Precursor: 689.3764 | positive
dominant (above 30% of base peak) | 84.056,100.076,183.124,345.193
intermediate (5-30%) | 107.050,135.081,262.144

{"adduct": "[2M+H]+", "formula": "C18H24N4O3", "groups": "amide, methoxy, benzene ring, pyrrolidine", "smiles": "CCOc1ccc(CC(=O)N2CC(OC)CC2c2nncn2C)cc1", "instrument": "Bruker timsTOF Pro 2", "collision_energy": "60 eV", "ccs": "250.5"}
